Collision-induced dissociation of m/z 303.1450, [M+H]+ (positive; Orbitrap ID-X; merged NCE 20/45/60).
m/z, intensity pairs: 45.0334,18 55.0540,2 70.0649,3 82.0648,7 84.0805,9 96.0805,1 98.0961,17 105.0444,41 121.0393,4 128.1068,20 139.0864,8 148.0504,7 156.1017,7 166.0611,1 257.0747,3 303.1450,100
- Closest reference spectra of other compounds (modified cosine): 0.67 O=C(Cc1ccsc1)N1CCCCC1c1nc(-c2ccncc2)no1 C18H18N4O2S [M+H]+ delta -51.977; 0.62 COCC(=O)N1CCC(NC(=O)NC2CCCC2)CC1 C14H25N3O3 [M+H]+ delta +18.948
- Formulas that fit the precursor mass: C13H20F2N4S (+0.2 ppm), C15H18N4O3 (-0.6 ppm), C14H26Cl2F2 (-0.8 ppm), C9H24Cl2N6O (-3.8 ppm); 17 CHNOPSFCl formulas within 5 ppm
- Best-fit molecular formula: C15H18N4O3
- Peaks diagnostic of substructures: 84.0805 = tetrahydropyridinium (piperidine type)
- Structural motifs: amide, methoxy, pyridine, piperidine
- Exam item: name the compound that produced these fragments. 2-METHOXY-1-{2-[3-(PYRIDIN-3-YL)-1,2,4-OXADIAZOL-5-YL]PIPERIDIN-1-YL}ETHAN-1-ONE
- What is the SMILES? COCC(=O)N1CCCCC1c1nc(-c2cccnc2)no1
